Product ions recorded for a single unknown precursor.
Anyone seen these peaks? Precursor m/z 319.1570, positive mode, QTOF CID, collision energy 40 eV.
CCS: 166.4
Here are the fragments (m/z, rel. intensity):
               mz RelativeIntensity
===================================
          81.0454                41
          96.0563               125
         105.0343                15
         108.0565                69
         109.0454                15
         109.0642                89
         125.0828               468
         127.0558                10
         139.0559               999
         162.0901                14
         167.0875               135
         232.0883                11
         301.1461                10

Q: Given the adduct [M+H]+, what is the neutral mass? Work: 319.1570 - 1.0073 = 318.1497 Da.
formula_candidates=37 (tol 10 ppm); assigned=C16H19FN4O2; error=+1.6 ppm; rdbe=9
Major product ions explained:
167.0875 C10H12FO+, loss of C6H8N4O
139.0559 C8H8FO+, loss of C8H12N4O
109.0642 C7H9O+, loss of C9H11FN4O
Identified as N-[(4-aminopyrimidin-2-yl)methyl]-3-(3-fluoro-4-methoxyphenyl)-2-methylpropanamide (C16H19FN4O2); SMILES: COc1ccc(CC(C)C(=O)NCc2nccc(N)n2)cc1F
